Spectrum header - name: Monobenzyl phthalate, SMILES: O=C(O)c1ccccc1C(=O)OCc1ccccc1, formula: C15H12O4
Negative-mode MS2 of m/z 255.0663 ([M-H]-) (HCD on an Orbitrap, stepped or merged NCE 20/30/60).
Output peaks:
75.0235 148 C6H3-
105.0342 175 C7H5O-
107.0498 999 C7H7O-
121.0291 246 C7H5O2-
123.0447 106 C7H7O2-
147.0084 122 C8H3O3-
183.0809 527 C13H11O-
255.0654 248 C15H11O4-
